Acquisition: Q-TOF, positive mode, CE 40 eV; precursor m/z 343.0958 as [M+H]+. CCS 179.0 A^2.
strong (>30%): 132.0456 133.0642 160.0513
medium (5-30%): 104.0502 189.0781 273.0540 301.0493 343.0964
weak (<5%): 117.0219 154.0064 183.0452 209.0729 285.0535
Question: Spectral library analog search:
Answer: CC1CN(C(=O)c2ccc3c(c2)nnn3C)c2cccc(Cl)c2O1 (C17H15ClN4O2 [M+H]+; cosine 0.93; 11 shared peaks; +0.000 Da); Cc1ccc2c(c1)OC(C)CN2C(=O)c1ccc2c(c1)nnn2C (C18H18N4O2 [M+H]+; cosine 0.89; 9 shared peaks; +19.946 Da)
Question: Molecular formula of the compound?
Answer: C17H15ClN4O2
Question: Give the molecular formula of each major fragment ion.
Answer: 301.0493 C14H10ClN4O2+; 273.0540 C13H10ClN4O+; 160.0513 C8H6N3O+; 154.0064 C7H5ClNO+; 133.0642 C9H9O+; 132.0456 C8H6NO+; 104.0502 C7H6N+
Question: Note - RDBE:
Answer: 12
Question: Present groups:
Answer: amide; benzene ring; aryl chloride
Question: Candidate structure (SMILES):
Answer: CC1CN(C(=O)c2ccc3c(c2)nnn3C)c2cc(Cl)ccc2O1
Question: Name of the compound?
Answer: 6-chloro-2-methyl-4-(1-methyl-1H-1,2,3-benzotriazole-5-carbonyl)-3,4-dihydro-2H-1,4-benzoxazine
